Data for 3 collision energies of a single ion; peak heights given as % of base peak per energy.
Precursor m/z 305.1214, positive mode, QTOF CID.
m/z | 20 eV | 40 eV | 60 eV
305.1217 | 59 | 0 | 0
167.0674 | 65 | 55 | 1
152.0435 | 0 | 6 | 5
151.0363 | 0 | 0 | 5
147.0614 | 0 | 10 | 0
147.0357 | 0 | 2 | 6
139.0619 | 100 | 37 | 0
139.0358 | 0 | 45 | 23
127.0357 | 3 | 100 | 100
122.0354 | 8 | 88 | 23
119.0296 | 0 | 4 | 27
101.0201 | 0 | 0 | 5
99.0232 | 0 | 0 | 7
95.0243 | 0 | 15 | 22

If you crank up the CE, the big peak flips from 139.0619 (C5H7N4O+) to 127.0357 (C7H5F2+).
ADDUCT: [M+H]+
FRAGMENTS: 167.0674 C10H9F2+, 139.0619 C5H7N4O+, 139.0358 C8H5F2+, 127.0357 C7H5F2+, 122.0354 C5H4N3O+, 119.0296 C8H4F+
FORMULA: C15H14F2N4O
SMILES: Nc1ncncc1C(=O)NC1(c2ccc(F)cc2F)CCC1
